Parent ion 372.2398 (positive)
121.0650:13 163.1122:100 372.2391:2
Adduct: [M+H]+
Formula: C20H29N5O2
Rdbe: 9
Smiles: CCCOc1ccc(CNC(=O)N2CCCC(Cn3ccnn3)C2)c(C)c1
Instrument: Bruker timsTOF Pro 2
Collision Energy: 20 eV
Ccs: 199.9
